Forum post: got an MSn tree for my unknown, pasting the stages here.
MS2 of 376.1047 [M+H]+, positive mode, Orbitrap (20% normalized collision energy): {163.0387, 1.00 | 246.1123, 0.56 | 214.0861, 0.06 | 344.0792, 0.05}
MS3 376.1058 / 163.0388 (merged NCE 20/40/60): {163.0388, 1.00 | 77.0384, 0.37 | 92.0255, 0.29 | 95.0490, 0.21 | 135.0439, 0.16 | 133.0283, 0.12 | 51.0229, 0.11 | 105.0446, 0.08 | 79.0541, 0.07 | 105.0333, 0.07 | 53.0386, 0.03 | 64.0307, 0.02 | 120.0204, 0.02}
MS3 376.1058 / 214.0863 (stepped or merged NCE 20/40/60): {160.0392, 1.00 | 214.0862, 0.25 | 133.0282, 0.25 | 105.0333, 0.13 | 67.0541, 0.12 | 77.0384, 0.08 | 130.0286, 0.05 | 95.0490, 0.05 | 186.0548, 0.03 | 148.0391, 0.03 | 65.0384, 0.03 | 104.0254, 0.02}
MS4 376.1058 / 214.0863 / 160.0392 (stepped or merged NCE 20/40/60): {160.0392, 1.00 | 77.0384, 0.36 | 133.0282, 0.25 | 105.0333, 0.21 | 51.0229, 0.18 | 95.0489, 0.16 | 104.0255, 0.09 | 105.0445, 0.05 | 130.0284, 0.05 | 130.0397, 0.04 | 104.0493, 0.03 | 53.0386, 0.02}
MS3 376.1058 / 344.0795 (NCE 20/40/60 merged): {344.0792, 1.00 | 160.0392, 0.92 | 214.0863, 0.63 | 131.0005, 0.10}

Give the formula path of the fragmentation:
C18H19ClN3O4+, minus C9H12ClN3O gives C9H7O3+
C18H19ClN3O4+, minus C5H7ClN2O2 gives C13H12NO2+, minus C4H6 gives C9H6NO2+
C18H19ClN3O4+, minus CH4O gives C17H15ClN3O3+
Which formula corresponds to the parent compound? C18H18ClN3O4
Translate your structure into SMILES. COC(=O)c1ccccc1C(=O)N1CCCC(Oc2ncc(Cl)cn2)C1
